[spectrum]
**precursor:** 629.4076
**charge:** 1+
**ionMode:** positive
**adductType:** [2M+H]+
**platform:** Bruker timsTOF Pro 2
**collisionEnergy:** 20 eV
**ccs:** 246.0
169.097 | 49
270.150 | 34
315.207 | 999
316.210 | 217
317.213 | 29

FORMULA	C19H26N2O2
FRAGMENTS	315.207 C19H27N2O2+, 270.150 C17H20NO2+, 169.097 C8H13N2O2+
SMILES	CCCC(C)(NC(=O)c1ccc(CN(C)C)o1)c1ccccc1
NAME	5-[(dimethylamino)methyl]-N-(2-phenylpentan-2-yl)furan-2-carboxamide
